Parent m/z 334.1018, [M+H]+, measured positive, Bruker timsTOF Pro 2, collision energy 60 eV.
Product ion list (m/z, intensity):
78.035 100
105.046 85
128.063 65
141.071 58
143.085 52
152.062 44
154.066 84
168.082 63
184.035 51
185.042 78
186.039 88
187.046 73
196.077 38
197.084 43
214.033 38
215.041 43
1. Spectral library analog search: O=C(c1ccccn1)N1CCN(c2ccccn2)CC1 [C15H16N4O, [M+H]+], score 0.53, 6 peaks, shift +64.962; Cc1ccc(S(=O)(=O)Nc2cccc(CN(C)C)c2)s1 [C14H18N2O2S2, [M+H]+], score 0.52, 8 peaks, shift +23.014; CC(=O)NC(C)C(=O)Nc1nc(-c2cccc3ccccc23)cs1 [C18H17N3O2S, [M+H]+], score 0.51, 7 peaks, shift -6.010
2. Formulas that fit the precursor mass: C18H20ClNOS (-2.7 ppm), C19H15N3OS (+2.8 ppm), C8H21ClN5O5P (-7.1 ppm); 74 CHNOPSFCl formulas within 10 ppm
3. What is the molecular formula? C19H15N3OS
4. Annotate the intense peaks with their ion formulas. 78.035 C5H4N+
5. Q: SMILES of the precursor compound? n1ccccc1-c1nc2sc(C)c(-c3ccc(C)cc3)c2c(=O)[nH]1
